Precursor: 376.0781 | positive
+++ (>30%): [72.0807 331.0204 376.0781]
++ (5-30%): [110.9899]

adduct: [M+H]+
neutral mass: 375.0711
formula: C17H17N3O3S2
neutral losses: C2H7N (dimethylamine or ethylamine) to 331.0204
rdbe: 11
groups: amide; tertiary amine; benzene ring; thiophene; thiazole
smiles: CN(C)CCN(C(=O)c1cccs1)c1nc2cc3c(cc2s1)OCO3
instrument: Orbitrap ID-X
collision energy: 20% (normalized)
